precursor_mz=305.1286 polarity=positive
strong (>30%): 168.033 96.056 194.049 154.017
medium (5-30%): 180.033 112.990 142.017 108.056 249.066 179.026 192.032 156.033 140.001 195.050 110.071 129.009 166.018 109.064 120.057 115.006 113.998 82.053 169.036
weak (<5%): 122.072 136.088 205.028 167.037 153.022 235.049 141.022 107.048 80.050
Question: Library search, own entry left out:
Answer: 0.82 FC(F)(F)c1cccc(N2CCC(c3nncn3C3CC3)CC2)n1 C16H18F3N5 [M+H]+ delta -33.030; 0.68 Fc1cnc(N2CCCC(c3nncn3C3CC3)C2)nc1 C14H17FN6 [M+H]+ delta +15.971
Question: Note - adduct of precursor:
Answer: [M+H]+
Question: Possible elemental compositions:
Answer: C12H21F4O2P (-0.7 ppm), C13H21ClF4O (-1.3 ppm), C14H17ClN6 (+3.3 ppm), C10H23F2N2O2PS (+9.0 ppm); 43 CHNOPSFCl formulas within 10 ppm
Question: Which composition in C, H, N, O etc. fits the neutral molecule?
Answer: C14H17ClN6
Question: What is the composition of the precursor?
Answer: C14H18ClN6+
Question: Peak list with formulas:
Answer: 194.049 C9H9ClN3+; 180.033 C8H7ClN3+; 168.033 C7H7ClN3+; 154.017 C6H5ClN3+; 142.017 C5H5ClN3+; 112.990 C4H2ClN2+; 108.056 C5H6N3+; 96.056 C4H6N3+
Question: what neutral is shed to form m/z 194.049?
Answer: C5H9N3
Question: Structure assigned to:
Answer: 5-chloro-2-[4-(4-cyclopropyl-4H-1,2,4-triazol-3-yl)piperidin-1-yl]pyrimidine
Question: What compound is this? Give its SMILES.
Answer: Clc1cnc(N2CCC(c3nncn3C3CC3)CC2)nc1
Question: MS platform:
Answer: Bruker timsTOF Pro 2
Question: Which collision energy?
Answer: 60 eV
